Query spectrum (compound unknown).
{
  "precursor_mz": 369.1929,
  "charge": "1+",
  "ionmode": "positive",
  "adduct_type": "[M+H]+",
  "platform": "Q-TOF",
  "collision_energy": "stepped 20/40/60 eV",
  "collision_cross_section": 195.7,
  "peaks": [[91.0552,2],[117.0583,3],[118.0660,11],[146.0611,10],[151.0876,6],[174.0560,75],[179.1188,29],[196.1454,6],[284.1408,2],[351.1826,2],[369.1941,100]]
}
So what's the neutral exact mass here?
368.1848
The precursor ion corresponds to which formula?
C20H25N4O3+
Assigned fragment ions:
196.1454 C10H18N3O+, 179.1188 C10H15N2O+, 174.0560 C10H8NO2+, 151.0876 C8H11N2O+, 146.0611 C9H8NO+, 118.0660 C8H8N+
Annotation, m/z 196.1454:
C10H18N3O+
Loss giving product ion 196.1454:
C10H7NO2
Notable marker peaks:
91.0552 = benzyl/tropylium
What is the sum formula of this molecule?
C20H24N4O3
Unsaturation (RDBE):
11
Key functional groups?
amide, lactam, benzene ring, imidazole
What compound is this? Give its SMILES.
CCn1ccnc1C1OCCCC1NC(=O)c1ccc2c(c1)CCC(=O)N2
Exam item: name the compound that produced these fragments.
N-[(2S,3S)-2-(1-ethyl-1H-imidazol-2-yl)oxan-3-yl]-2-oxo-1,2,3,4-tetrahydroquinoline-6-carboxamide
